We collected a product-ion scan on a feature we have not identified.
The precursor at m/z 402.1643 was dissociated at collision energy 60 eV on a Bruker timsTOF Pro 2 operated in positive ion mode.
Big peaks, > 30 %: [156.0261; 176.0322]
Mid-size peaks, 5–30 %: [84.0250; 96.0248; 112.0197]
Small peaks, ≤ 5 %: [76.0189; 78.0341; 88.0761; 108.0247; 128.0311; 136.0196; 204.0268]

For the [M+H]+ case the neutral comes to 402.1643 - 1.0073 = 401.1570 Da.
Mass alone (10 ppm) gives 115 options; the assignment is C18H22F3N3O4, error +2.0 ppm, RDBE 8.
Product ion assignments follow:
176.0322 C7H5F3NO+, loss of C11H18N2O3
128.0311 C6H4F2N+, loss of C12H19FN2O4
78.0341 C5H4N+, loss of C13H19F3N2O4
Cleaved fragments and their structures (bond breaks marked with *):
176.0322 *c1ncccc1OCC(F)(F)F
78.0341 *c1cccnc1*
Verdict: CC1CN(C(=O)c2ncccc2OCC(F)(F)F)CC1C(=O)N1CCOCC1 (formula C18H22F3N3O4).
